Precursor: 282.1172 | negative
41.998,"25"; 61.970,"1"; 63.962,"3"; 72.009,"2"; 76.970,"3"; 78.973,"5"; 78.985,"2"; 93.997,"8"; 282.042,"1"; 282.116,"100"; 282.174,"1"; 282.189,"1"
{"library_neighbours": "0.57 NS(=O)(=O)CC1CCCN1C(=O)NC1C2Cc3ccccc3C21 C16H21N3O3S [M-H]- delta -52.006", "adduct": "[M-H]-", "formula": "C14H21NO3S", "diagnostic_ions": "41.998 = cyanate", "smiles": "CC(C)Cc1ccc(C(C)C(=O)NS(C)(=O)=O)cc1", "name": "reparixin", "instrument": "Orbitrap ID-X, MSn scans merged into one pseudo-MS2", "collision_energy": "NCE 20/40/45/60 merged"}
